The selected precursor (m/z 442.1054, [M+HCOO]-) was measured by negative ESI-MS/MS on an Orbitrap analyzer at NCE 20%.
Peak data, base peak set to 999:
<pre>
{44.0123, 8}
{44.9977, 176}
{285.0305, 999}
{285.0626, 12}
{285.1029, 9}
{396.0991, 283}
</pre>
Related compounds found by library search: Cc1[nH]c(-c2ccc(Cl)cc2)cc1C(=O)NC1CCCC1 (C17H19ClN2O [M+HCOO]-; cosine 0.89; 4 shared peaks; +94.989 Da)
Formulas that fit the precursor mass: C18H18F3N3O2S (0.0 ppm), C16H15N9O2S (+0.6 ppm), C15H22ClF6NS (+1.6 ppm); 84 CHNOPSFCl formulas within 5 ppm
Chemical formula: C18H18F3N3O2S
Annotate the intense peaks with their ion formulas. 396.0991 C18H17F3N3O2S-
SMILES: C1(NC(=O)c2nc(C(=O)NCc3cccc(C(F)(F)F)c3)cs2)CCCC1
Name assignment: N2-CYCLOPENTYL-N4-{[3-(TRIFLUOROMETHYL)PHENYL]METHYL}-1,3-THIAZOLE-2,4-DICARBOXAMIDE
